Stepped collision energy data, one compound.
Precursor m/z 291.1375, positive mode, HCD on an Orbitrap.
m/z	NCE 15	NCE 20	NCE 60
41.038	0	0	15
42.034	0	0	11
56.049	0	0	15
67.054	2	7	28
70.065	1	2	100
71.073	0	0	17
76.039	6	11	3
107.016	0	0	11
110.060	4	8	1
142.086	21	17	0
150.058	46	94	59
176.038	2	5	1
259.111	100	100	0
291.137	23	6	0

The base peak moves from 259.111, C11H19N2O3S+, at the lowest energy to 70.065, C4H8N+, at the highest.
adduct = [M+H]+
fragments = 259.111 C11H19N2O3S+; 150.058 C5H12NO2S+; 142.086 C7H12NO2+; 107.016 C3H7O2S+; 71.073 C4H9N+; 70.065 C4H8N+; 67.054 C5H7+; 56.049 C3H6N+
formula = C12H22N2O4S
smiles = COC1(CNC(=O)N2CCS(=O)(=O)CC2C)CCC1
